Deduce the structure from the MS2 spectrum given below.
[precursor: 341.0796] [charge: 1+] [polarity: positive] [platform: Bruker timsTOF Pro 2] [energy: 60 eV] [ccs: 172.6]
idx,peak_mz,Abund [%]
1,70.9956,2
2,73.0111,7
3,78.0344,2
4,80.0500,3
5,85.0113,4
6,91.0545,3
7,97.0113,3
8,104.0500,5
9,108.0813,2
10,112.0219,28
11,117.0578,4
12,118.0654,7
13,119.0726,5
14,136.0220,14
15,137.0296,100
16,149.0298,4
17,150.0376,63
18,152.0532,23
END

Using [M+H]+, the arithmetic 341.0796 - 1.0073 gives 340.0723 Da for M.
Exam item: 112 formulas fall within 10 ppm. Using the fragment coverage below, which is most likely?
C9H17ClN6O4S +0.8 ppm, 100%
C13H11F3N6S +1.5 ppm, 100%
C14H16N2O6S -1.7 ppm, 100%
C15H17FN2O2S2 +2.3 ppm, 100%
C10H13ClN10S -3.1 ppm, 100%
Both C15H17FN2O2S2 and C13H11F3N6S annotate the same product ions, yet the formula is C15H17FN2O2S2 (+2.3 ppm, RDBE 8).
Breaking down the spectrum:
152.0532 C8H10NS+, loss of C7H8FNO2S
150.0376 C8H8NS+, loss of C7H10FNO2S
137.0296 C7H7NS+, loss of C8H11FNO2S
136.0220 C7H6NS+, loss of C8H12FNO2S
112.0219 C5H6NS+, loss of C10H12FNO2S
Structural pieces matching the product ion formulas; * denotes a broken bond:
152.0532 *C(c1ncc(C)s1)C1CC1
150.0376 *C(c1ncc(C)s1)C1CC1
137.0296 *c1cnc(C(*)C2CC2)s1
136.0220 *c1cnc(C(*)C2CC2)s1
Formula C15H17FN2O2S2 - structure Cc1cnc(C(NS(=O)(=O)c2c(C)cccc2F)C2CC2)s1.
